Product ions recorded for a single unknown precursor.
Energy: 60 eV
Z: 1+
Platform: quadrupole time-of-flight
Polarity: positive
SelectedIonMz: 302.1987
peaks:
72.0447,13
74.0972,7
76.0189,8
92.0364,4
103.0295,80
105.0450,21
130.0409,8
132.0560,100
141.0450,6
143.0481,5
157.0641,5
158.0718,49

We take [M+H]+, so the intact neutral weighs 302.1987 - 1.0073 = 301.1914 Da.
Formula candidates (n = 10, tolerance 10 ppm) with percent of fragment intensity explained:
C13H24FN5O2 +0.1 ppm, 6%
C14H28N3O2P -1.6 ppm, 4%
C16H23N5O +3.9 ppm, 96%
C11H23F4N5 +8.2 ppm, 5%
C15H27NO5 +8.3 ppm, 4%
Top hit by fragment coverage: C16H23N5O [+3.9 ppm, RDBE 8]
Fragment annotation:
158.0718 C9H8N3+, loss of C7H16N2O
141.0450 C9H5N2+, loss of C7H19N3O
132.0560 C7H6N3+, loss of C9H18N2O
130.0409 C7H4N3+, loss of C9H20N2O
105.0450 C6H5N2+, loss of C10H19N3O
103.0295 C6H3N2+, loss of C10H21N3O
76.0189 C5H2N+, loss of C11H22N4O
74.0972 C4H12N+, loss of C12H12N4O
72.0447 C3H6NO+, loss of C13H18N4
Output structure n1cc(C#N)ccc1N1CCC(NC(=O)N(CC)CC)CC1, formula C16H23N5O.
